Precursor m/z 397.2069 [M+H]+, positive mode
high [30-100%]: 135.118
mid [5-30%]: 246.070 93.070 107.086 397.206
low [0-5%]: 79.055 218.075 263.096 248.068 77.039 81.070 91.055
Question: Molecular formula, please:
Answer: C22H28N4OS
Question: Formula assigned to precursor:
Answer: C22H29N4OS+
Question: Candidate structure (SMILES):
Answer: CCc1ccccc1-n1cnnc1SCC(=O)NC12CC3CC(CC(C3)C1)C2
Question: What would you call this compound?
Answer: N-(adamantan-1-yl)-2-{[4-(2-ethylphenyl)-4H-1,2,4-triazol-3-yl]sulfanyl}acetamide
Question: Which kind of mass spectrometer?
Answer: Bruker timsTOF Pro 2
Question: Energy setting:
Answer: 40 eV
Question: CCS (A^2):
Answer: 204.2
